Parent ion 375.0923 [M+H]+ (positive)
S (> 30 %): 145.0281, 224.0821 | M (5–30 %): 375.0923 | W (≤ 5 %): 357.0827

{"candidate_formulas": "C8H15F5N4O7 (-2.9 ppm), C20H20ClO3P (+3.1 ppm), C20H14N4O2S (+3.4 ppm), C13H24Cl2N2O4S (+4.4 ppm); 78 CHNOPSFCl formulas within 5 ppm", "formula": "C20H14N4O2S", "precursor_ion": "C20H15N4O2S+", "fragments": "224.0821 C13H10N3O+, 145.0281 C9H5O2+", "smiles": "Cc1cc(NC(=O)c2cc3ccccc3o2)n(-c2nc3ccccc3s2)n1", "instrument": "Orbitrap ID-X", "collision_energy": "NCE 30%"}
